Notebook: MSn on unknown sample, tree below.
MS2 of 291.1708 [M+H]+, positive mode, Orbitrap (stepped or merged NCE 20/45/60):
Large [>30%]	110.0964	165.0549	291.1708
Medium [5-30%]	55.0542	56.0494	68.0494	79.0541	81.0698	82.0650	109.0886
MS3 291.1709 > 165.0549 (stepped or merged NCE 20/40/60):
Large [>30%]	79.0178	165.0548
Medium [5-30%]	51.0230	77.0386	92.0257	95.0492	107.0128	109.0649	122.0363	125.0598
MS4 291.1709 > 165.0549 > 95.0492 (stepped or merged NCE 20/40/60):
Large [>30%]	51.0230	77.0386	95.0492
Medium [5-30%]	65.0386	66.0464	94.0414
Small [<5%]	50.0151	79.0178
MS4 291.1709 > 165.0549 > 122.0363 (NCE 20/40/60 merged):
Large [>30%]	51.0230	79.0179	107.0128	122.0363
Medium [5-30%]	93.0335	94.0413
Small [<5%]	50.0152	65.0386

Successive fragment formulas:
C16H23N2O3+ -(C7H14N2)-> C9H9O3+ -(C3H2O2)-> C6H7O+
C16H23N2O3+ -(C7H14N2)-> C9H9O3+ -(C2H3O)-> C7H6O2+
1. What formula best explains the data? C16H22N2O3
2. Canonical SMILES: COc1ccc(OC)c(C(=O)NC2CN3CCC2CC3)c1
